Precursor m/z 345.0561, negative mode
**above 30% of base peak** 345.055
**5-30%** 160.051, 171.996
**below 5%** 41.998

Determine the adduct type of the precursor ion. [M-H]-
Neutral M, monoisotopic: 346.0633
Formula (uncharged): C16H12ClFN4O2
Can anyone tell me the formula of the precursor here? C16H11ClFN4O2-
Moieties: amide; benzene ring; pyrazole; pyrimidine; aryl fluoride; aryl chloride
Identify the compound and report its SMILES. O=C(c1cc(F)ccc1Cl)N1CCc2nc3cc[nH]n3c(=O)c2C1
MS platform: Orbitrap ID-X
Which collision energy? 20% (normalized)
